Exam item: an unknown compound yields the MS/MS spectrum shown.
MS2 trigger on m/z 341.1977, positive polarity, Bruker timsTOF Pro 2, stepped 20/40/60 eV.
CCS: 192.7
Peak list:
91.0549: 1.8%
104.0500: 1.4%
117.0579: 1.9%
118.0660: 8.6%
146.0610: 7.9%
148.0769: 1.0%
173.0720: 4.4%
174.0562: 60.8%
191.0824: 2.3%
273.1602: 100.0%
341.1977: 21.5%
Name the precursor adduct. [M+H]+
Formula: C19H24N4O2
Predicted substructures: amide; lactam; benzene ring; imidazole
Structure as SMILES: CC(C)(C)C(Cn1ccnc1)NC(=O)c1ccc2c(c1)CCC(=O)N2
